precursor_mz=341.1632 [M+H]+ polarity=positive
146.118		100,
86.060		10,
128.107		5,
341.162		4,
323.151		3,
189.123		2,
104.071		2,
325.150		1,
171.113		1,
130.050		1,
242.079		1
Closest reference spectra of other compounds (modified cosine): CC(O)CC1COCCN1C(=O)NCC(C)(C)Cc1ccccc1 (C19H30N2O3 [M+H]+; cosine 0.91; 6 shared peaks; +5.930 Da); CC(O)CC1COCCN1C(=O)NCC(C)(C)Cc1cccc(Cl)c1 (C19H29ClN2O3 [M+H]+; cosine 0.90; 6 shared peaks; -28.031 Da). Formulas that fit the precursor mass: C12H22F2N4O5 (+0.3 ppm), C17H25ClN2O3 (+1.6 ppm), C16H25N2O4P (+2.1 ppm), C16H22F2N4S (+7.6 ppm); 47 CHNOPSFCl formulas within 10 ppm. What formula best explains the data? C17H25ClN2O3. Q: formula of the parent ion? C17H26ClN2O3+. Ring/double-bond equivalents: 6. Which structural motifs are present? alcohol; urea; benzene ring; morpholine; aryl chloride. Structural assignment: CCC(NC(=O)N1CCOCC1CC(C)O)c1cccc(Cl)c1. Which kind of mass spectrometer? Bruker timsTOF Pro 2. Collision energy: 20 eV. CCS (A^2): 180.0.
